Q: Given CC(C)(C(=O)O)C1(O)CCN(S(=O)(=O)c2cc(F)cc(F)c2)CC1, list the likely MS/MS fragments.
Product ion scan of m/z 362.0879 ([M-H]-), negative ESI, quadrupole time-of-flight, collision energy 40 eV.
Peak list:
# intense (> 30 %)
87.046,191.993
# moderate (5–30 %)
128.032,176.983,274.037
# faint (≤ 5 %)
69.034,113.021,171.987,216.048,275.034,300.087
CCS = 179.5
